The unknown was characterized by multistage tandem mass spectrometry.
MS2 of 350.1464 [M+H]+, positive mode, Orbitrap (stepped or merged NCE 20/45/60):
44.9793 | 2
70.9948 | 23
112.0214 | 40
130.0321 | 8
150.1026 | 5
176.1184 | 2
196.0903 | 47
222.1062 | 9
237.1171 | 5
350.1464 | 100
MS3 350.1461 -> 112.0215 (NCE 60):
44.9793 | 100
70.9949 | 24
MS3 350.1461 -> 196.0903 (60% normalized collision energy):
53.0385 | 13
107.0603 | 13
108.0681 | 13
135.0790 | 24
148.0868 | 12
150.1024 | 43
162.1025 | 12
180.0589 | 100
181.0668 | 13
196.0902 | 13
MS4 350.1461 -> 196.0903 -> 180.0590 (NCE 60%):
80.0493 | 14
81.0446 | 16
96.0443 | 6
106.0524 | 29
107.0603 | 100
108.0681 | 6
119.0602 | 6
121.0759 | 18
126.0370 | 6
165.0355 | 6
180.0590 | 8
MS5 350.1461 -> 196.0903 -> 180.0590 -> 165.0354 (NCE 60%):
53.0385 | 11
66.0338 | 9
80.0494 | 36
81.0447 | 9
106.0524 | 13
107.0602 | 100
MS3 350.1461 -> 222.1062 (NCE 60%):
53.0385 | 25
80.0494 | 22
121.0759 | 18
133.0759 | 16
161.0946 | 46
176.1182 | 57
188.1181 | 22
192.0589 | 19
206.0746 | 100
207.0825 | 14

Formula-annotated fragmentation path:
C16H24N5S2+ -(C11H18N4S)-> C5H6NS+
C16H24N5S2+ -(C7H10N2S)-> C9H14N3S+ -(CH4)-> C8H10N3S+ -(CH3)-> C7H7N3S+
C16H24N5S2+ -(C5H8N2S)-> C11H16N3S+
1. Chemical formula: C16H23N5S2
2. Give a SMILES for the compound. c1sc(C)nc1CN1CCN(c2cc(CC)nc(SC)n2)CC1
